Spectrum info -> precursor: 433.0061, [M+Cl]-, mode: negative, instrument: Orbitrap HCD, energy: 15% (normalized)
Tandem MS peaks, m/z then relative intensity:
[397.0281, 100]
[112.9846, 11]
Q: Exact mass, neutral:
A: 398.0371
Q: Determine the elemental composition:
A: C17H13F3N2O2S2
Q: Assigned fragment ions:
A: 397.0281 C17H12F3N2O2S2-
Q: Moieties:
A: sulfonamide, benzene ring, pyridine, thiophene, trifluoromethyl
Q: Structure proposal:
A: c1cc(CNS(=O)(=O)c2ccccc2C(F)(F)F)cc(-c2ccsc2)n1
